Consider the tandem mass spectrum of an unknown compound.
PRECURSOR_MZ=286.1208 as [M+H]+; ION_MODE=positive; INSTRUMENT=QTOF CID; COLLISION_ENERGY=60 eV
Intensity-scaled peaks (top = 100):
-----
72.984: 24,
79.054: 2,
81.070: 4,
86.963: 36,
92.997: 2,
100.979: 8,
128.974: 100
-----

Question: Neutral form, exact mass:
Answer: 285.1132
Question: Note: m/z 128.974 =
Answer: C5H2ClO2+
Question: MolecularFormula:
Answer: C14H20ClNO3
Question: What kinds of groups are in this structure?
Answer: amide; alcohol; pyrrolidine; furan; aryl chloride
Question: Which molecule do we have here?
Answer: [1-(2-chlorofuran-3-carbonyl)-2-(2-methylpropyl)pyrrolidin-2-yl]methanol
Question: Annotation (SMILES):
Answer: CC(C)CC1(CO)CCCN1C(=O)c1ccoc1Cl
